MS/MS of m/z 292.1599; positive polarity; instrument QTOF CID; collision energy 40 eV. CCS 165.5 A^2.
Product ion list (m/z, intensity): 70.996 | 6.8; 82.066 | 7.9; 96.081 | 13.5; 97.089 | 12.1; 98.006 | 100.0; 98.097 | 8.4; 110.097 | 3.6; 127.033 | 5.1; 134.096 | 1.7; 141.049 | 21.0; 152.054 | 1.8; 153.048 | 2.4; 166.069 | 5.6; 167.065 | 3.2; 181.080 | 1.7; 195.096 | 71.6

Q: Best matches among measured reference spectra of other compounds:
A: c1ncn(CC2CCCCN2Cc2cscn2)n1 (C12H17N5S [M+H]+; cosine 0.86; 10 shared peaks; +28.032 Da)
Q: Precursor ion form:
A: [M+H]+
Q: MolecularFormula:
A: C14H21N5S
Q: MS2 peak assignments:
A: 195.096 C10H15N2S+, 141.049 C6H9N2S+, 98.006 C4H4NS+
Q: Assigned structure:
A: Cc1nc(C)n(CC2CCCCN2Cc2cscn2)n1
